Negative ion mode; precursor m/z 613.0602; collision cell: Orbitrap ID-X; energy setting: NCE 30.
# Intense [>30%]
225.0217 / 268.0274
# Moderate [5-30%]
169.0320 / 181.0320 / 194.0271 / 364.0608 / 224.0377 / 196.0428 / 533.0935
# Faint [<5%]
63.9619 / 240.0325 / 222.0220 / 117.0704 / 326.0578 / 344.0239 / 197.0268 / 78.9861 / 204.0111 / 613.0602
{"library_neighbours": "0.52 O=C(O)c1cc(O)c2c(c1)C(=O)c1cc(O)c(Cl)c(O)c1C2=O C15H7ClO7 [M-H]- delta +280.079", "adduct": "[M-H]-", "formula": "C29H24Cl2N2O7S", "rdbe": "18", "class": "Carboxylic acids and derivatives / Amino acids, peptides, and analogues", "name": "Lifitegrast", "smiles": "CS(=O)(=O)c1cccc(CC(NC(=O)c2c(Cl)cc3c(c2Cl)CCN(C(=O)c2ccc4ccoc4c2)C3)C(=O)O)c1"}
